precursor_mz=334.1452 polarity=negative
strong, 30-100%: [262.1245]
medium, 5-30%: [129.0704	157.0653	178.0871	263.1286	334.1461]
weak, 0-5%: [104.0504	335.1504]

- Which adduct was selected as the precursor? [M-H]-
- Which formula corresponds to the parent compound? C21H21NO3
- functional_groups: carboxylic acid; amide; benzene ring
- Structure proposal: O=C(O)CCN(Cc1ccccc1)C(=O)C1C2Cc3ccccc3C21
- MS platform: Bruker timsTOF Pro 2
- Energy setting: 20/40/60 eV combined
- Collision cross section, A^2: 190.5
